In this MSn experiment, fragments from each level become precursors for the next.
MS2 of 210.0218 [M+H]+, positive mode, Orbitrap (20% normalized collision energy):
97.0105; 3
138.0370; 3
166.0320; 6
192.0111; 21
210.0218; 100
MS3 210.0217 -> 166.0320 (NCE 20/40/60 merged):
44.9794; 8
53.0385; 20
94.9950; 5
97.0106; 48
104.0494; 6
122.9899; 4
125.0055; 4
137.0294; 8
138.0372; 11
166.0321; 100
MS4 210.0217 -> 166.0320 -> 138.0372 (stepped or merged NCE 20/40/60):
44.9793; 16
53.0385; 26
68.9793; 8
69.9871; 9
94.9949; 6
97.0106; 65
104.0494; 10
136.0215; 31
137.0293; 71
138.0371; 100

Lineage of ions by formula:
C9H8NO3S+ -(CO2)-> C8H8NOS+ -(CO)-> C7H8NS+
FORMULA	C9H7NO3S
SMILES	Cc1nc(-c2cc(C(=O)O)co2)cs1
